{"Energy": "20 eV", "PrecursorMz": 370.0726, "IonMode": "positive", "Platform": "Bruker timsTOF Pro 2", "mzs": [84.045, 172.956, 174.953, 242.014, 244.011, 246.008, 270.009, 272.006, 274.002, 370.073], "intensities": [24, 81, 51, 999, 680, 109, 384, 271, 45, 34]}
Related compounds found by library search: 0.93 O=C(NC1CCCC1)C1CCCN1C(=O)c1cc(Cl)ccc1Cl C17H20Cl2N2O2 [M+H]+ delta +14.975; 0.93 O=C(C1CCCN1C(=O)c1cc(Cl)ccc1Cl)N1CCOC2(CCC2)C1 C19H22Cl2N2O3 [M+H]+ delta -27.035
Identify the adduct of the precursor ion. [M+H]+
Neutral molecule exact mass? 369.0647
Formula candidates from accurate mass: C16H17Cl2N3O3 (+1.7 ppm), C23H15NS2 (+2.0 ppm), C15H11F4N5S (-4.9 ppm), C11H23Cl2FNO5P (-5.9 ppm), C16H12N5O4P (+7.1 ppm); 142 CHNOPSFCl formulas within 10 ppm
Formula: C16H17Cl2N3O3
Which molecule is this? 1-(3,5-dichlorobenzoyl)-N-(5-oxopyrrolidin-3-yl)pyrrolidine-2-carboxamide
Propose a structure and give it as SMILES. O=C1CC(NC(=O)C2CCCN2C(=O)c2cc(Cl)cc(Cl)c2)CN1
